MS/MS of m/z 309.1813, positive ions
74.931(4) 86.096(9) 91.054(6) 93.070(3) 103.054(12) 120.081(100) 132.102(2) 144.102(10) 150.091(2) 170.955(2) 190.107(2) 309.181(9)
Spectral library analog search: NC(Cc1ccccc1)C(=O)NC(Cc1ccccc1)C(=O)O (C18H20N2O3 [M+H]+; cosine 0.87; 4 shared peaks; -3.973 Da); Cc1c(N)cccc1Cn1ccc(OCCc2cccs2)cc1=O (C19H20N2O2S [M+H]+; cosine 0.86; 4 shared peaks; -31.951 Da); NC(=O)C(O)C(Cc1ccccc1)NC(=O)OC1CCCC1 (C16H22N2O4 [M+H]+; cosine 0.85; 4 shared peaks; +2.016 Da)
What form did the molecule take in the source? [M+H]+
Molecule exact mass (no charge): 308.1736
Formula: C16H24N2O4
Give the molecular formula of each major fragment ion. 144.102 C7H14NO2+; 120.081 C8H10N+; 103.054 C8H7+
Biosynthetic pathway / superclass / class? Amino acids and Peptides; Small peptides; Dipeptides
What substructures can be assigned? carboxylic acid; amide; alcohol; primary amine; benzene ring
Structure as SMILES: OC(C(=O)NC(CC(C)C)C(=O)O)C(N)Cc1ccccc1
Annotated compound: Bestatin
Genus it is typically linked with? Streptomyces
Which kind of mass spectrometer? Orbitrap ID-X
Which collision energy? merged NCE 20/30/60
